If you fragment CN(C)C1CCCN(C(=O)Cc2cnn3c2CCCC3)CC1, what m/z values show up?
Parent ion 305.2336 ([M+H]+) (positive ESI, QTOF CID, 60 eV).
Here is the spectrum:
80.0499 ... 3
98.0967 ... 18
107.0608 ... 45
108.0808 ... 4
135.0923 ... 100
163.0871 ... 10
